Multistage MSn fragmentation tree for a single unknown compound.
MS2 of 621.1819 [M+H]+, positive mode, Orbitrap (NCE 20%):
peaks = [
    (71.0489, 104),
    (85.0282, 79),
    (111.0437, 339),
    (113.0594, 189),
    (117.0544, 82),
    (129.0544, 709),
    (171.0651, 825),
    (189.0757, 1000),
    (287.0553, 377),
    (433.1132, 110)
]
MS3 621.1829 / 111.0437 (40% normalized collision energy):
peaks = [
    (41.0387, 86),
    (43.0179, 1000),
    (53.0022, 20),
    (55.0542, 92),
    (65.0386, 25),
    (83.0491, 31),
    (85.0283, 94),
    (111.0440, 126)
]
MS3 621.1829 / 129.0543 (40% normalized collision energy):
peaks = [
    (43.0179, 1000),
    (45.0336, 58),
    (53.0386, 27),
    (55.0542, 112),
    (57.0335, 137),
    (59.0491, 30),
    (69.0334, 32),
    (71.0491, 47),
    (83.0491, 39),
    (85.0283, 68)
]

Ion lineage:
C29H33O15+, minus C23H26O13 gives C6H7O2+
C29H33O15+, minus C23H24O12 gives C6H9O3+
Q: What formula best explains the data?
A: C29H32O15
Q: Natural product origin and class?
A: Shikimates and Phenylpropanoids / Flavonoids
Q: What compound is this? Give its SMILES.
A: CC(=O)OC1C(O)C(C)OC(Oc2c(-c3ccc(O)cc3)oc3cc(OC4OC(C)C(O)C(O)C4O)cc(O)c3c2=O)C1O
